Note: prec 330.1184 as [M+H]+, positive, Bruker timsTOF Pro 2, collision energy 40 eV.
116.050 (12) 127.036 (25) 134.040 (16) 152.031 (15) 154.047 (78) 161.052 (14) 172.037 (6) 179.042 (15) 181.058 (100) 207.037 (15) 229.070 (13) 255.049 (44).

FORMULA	C13H14F3N5O2
FRAGMENTS	255.049 C10H6F3N4O+; 229.070 C9H8F3N4+; 127.036 C7H5F2+
SMILES	O=C(NCC(C)O)Nc1cn(-c2ccccc2C(F)(F)F)nn1
